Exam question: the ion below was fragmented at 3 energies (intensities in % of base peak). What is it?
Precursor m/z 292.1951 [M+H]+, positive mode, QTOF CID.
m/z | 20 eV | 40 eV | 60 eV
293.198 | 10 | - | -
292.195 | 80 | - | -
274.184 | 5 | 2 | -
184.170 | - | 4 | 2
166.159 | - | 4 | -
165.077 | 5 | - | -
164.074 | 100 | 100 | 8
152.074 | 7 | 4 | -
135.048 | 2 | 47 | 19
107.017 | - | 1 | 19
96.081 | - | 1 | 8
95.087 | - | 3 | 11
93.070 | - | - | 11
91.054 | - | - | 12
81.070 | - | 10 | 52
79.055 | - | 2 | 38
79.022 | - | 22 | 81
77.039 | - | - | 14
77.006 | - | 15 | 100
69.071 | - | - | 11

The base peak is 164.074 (C6H14NO2S+) when the collision energy is low and 77.006 (C2H5OS+) when it is high.
Formula: C14H29NO3S
Smiles: CCS(=O)(=O)CC(C)NCC1CCOC1C(C)(C)C
Name: {[(2S,3R)-2-tert-butyloxolan-3-yl]methyl}[1-(ethanesulfonyl)propan-2-yl]amine
